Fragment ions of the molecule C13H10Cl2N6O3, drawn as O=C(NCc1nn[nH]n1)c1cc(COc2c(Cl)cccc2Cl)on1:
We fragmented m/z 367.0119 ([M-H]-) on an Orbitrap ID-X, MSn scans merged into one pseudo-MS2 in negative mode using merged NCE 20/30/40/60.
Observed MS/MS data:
241.9776 / 3% [C10H6Cl2NO2-], 206.0552 / 3% [C7H6N6O2-], 206.0010 / 2% [C10H5ClNO2-], 178.0064 / 3% [C9H5ClNO-], 160.9565 / 100% [C6H3Cl2O-], 124.9801 / 2% [C6H2ClO-], 124.0260 / 17% [C3H2N5O-], 81.0220 / 3%, 41.9983 / 10% [CNO-]
